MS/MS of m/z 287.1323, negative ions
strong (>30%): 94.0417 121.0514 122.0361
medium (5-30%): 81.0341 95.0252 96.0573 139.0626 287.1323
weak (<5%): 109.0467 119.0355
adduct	[M-H]-
candidate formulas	C15H17FN4O (+3.3 ppm), C11H23ClF2N2O2 (-7.1 ppm), C12H21FN4OS (-8.4 ppm), C10H20N6O2S (+9.5 ppm); 22 CHNOPSFCl formulas within 10 ppm
formula	C15H17FN4O
smiles	O=C(CCc1nnc[nH]1)NC1CCCc2ccc(F)cc21
name	N-[(1R)-7-fluoro-1,2,3,4-tetrahydronaphthalen-1-yl]-3-(4H-1,2,4-triazol-3-yl)propanamide
instrument	Bruker timsTOF Pro 2
collision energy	40 eV
ccs	166.1
